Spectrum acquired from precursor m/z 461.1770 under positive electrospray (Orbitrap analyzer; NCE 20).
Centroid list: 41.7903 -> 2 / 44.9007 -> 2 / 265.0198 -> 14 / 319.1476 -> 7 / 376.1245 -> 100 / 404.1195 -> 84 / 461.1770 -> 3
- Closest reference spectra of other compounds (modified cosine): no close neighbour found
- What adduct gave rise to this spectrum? [M+H]+
- State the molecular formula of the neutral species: C23H29ClN4O2S
- Assign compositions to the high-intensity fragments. 404.1195 C20H23ClN3O2S+; 376.1245 C19H23ClN3OS+; 265.0198 C12H10ClN2OS+
- Structure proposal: Cc1ncc(Cl)cc1NCc1ccc(C(=O)NC(CC2CCCC2)C(=O)NC2CC2)s1
